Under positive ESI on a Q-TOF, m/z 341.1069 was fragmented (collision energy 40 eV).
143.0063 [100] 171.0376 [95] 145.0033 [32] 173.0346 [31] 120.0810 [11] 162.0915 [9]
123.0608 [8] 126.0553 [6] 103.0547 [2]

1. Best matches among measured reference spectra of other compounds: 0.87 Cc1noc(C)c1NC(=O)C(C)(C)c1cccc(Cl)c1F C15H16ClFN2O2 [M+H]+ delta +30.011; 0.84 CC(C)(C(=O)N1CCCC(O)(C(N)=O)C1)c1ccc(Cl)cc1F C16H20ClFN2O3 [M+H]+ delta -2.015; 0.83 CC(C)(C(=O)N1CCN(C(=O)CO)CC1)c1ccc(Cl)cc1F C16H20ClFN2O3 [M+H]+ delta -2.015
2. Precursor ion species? [M+H]+
3. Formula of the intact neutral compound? C16H18ClFN2O3
4. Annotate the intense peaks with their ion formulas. 171.0376 C9H9ClF+, 162.0915 C10H12NO+, 126.0553 C6H8NO2+, 123.0608 C8H8F+
5. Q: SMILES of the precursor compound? CC(C)(C(=O)NCCN1C(=O)CCC1=O)c1ccc(Cl)cc1F
